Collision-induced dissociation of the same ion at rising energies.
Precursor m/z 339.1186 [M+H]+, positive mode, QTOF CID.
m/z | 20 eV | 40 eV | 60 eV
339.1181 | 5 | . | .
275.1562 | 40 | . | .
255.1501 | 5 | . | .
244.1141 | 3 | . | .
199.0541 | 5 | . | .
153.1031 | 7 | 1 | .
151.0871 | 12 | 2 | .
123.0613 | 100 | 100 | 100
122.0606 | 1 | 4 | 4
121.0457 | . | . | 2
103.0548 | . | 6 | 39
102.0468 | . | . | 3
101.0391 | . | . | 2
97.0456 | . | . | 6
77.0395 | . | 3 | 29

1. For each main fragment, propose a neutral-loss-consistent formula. 151.0871 C8H11N2O+, 123.0613 C8H8F+
2. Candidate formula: C16H19FN2O3S
3. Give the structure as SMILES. COc1cccc(CN(C)S(=O)(=O)Cc2ccc(C)cc2F)n1
